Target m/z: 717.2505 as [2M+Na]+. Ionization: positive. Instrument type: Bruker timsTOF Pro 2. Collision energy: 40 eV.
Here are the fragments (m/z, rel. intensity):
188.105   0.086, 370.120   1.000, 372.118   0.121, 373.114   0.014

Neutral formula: C17H21N3O3S. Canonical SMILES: O=C(Nc1nc2c(s1)COCC2)N1CCCCCC1c1ccco1. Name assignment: 2-(furan-2-yl)-N-{4H,6H,7H-pyrano[4,3-d][1,3]thiazol-2-yl}azepane-1-carboxamide.
